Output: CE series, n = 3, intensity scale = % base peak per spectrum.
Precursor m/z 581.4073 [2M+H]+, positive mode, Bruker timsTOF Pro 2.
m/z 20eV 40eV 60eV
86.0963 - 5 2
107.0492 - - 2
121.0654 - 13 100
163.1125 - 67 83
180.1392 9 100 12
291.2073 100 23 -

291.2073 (C17H27N2O2+) is most intense at low collision energy but is overtaken by 121.0654 (C8H9O+) at high collision energy.
Question: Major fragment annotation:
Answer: 291.2073 C17H27N2O2+; 180.1392 C11H18NO+; 163.1125 C11H15O+; 121.0654 C8H9O+
Question: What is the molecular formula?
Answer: C17H26N2O2
Question: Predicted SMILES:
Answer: CCCOc1cccc(CCNC(=O)NC2CC(C)C2)c1
